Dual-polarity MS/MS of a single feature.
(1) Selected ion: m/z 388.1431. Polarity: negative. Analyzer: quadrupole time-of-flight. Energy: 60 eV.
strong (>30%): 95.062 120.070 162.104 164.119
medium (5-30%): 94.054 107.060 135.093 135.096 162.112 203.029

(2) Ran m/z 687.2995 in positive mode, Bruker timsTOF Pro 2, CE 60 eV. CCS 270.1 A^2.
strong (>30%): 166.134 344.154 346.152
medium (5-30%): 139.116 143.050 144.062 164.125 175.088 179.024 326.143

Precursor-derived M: 343.1449 from 388.1431 as [M+HCOO]-; 343.1461 from 687.2995 as [2M+H]+.
Formula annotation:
C19H22ClN3O
Fragment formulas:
from the [2M+H]+ precursor, 326.143 C19H21ClN3+, 166.134 C9H16N3+, 143.050 C10H7O+
Molecular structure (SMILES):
Cc1cc(C2CCCN(C(=O)C3CC3c3cccc(Cl)c3)C2)n[nH]1
Proposed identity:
1-[2-(3-chlorophenyl)cyclopropanecarbonyl]-3-(5-methyl-1H-pyrazol-3-yl)piperidine
